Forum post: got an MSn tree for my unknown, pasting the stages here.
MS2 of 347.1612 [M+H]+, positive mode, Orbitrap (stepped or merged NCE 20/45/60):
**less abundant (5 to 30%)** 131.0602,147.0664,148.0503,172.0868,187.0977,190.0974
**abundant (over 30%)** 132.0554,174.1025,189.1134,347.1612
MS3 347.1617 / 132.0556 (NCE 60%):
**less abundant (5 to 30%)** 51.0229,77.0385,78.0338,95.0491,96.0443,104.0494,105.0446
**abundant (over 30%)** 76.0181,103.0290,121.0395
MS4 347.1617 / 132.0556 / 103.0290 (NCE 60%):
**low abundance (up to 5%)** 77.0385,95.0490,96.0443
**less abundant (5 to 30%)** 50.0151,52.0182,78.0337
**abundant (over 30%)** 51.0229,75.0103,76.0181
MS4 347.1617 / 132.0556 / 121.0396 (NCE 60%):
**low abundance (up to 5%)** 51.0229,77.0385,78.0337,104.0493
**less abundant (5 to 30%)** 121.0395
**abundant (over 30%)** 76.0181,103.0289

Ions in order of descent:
C19H19N6O+, minus C12H13N3O gives C7H6N3+, minus CH3N gives C6H3N2+
1. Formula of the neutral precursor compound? C19H18N6O
2. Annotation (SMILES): c1cnc2[nH]cc(Cc3nc(-c4ccnc(N5CCCC5)c4)no3)c2c1
